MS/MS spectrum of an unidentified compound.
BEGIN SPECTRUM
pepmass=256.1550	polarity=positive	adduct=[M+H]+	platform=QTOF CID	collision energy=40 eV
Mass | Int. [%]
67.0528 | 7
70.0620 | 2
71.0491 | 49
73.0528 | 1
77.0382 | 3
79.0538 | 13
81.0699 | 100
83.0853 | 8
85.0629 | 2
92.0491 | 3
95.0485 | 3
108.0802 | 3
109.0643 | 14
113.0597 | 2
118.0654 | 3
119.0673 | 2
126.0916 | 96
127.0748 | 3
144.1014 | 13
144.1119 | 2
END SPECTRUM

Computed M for [M+H]+: 256.1550 - 1.0073 = 255.1477
Q: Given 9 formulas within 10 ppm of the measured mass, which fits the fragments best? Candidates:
C13H21NO4 +2.6 ppm, 65%
C14H17N5 -2.6 ppm, 40%
C11H18FN5O -7.1 ppm, 62%
C13H21NO4 is favoured by the fragmentation data (+2.6 ppm; RDBE 4).
Explained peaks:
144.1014 C7H14NO2+, loss of C6H8O2
126.0916 C7H12NO+, loss of C6H10O3
109.0643 C7H9O+, loss of C6H13NO3
81.0699 C6H9+, loss of C7H13NO4
71.0491 C4H7O+, loss of C9H15NO3
Pretty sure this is O=C(CC1CCCO1)NC1CCC(C(=O)O)CC1 - formula checks out as C13H21NO4.
